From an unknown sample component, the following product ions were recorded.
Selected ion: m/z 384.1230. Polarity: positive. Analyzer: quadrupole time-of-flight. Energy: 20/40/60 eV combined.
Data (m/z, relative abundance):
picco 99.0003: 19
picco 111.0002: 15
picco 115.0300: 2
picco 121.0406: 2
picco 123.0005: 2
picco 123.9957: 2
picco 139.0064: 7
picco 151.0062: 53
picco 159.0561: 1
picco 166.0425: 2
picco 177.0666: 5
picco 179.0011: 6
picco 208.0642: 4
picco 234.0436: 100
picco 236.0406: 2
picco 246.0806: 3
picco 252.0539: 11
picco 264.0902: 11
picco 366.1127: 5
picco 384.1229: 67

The [M+H]+ assignment implies a neutral mass of 384.1230 - 1.0073 = 383.1157 Da.
Elemental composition C19H18ClN5O2 (+2.1 ppm, RDBE 13), picked from 131 formulas within 10 ppm.
Fragment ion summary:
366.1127 C19H17ClN5O+, loss of water (H2O)
234.0436 C11H9ClN3O+, loss of C8H10N2O
208.0642 C10H11ClN3+, loss of C9H8N2O2
177.0666 C9H9N2O2+, loss of C10H10ClN3
111.0002 C6H4Cl+, loss of C13H15N5O2
Which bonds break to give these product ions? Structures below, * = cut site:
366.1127 *c1ncccc1N(CC(*)C)C(=O)c1nc(CC)n(-c2ccccc2Cl)n1
234.0436 *C(=O)c1nc(CC)n(-c2ccccc2Cl)n1
208.0642 *c1nc(CC)n(-c2ccccc2Cl)n1
177.0666 *C(=O)N1CC(C)Oc2ncccc21
Annotated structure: 1-(2-chlorophenyl)-5-ethyl-3-{3-methyl-1H,2H,3H-pyrido[2,3-b][1,4]oxazine-1-carbonyl}-1H-1,2,4-triazole (C19H18ClN5O2), CCc1nc(C(=O)N2CC(C)Oc3ncccc32)nn1-c1ccccc1Cl
